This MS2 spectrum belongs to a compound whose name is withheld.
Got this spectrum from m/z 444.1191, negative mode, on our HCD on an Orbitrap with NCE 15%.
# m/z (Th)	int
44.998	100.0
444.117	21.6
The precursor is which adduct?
[M+HCOO]-
Give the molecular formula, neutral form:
C18H17F4N3O3
Give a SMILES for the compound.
NCc1cc(Oc2cccc(C(=O)N3CC(O)C(F)C3)c2)nc(C(F)(F)F)c1
